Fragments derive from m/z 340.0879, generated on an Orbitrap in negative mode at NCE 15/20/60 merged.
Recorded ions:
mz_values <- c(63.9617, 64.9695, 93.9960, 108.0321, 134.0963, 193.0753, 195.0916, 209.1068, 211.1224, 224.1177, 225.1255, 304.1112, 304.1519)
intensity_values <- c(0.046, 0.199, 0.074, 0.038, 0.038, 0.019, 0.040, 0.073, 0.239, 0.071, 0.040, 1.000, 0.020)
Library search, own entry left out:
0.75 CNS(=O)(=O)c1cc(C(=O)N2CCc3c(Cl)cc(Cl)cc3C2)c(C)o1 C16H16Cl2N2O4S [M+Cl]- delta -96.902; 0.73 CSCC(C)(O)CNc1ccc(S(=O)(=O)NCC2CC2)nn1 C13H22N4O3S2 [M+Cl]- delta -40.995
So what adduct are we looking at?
[M+Cl]-
Formula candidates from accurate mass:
C8H22ClFN5O2P (+0.4 ppm), C17H20ClNO2 (+0.8 ppm), C7H18ClF2N7O2 (+2.1 ppm), C12H23ClF3NS (-2.2 ppm), C15H19N3O2S (-4.3 ppm); 18 CHNOPSFCl formulas within 5 ppm
What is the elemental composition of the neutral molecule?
C15H19N3O2S
Precursor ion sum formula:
C15H19ClN3O2S-
Product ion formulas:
304.1112 C15H18N3O2S-, 211.1224 C14H15N2-, 64.9695 HO2S-
Losses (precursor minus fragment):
ClH (hydrogen chloride) to 304.1112
In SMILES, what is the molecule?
CNS(=O)(=O)c1cccnc1Nc1cccc(C(C)C)c1
